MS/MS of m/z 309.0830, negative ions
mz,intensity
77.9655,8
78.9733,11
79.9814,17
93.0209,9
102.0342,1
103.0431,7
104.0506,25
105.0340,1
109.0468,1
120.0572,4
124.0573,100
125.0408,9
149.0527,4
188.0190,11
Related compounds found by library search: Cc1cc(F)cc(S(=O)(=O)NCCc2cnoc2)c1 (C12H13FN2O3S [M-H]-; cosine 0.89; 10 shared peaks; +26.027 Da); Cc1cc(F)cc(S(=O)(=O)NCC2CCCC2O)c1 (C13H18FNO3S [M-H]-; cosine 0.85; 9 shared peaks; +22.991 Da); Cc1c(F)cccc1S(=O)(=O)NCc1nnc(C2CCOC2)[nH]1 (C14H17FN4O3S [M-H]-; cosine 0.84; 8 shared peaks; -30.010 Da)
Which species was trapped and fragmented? [M-H]-
What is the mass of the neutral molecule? 310.0900
Deduce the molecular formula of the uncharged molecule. C13H15FN4O2S
Give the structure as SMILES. Cc1cc(F)cc(S(=O)(=O)NC2(c3nnc[nH]3)CCC2)c1
Which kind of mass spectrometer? Bruker timsTOF Pro 2
Collision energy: 60 eV
CCS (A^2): 165.8
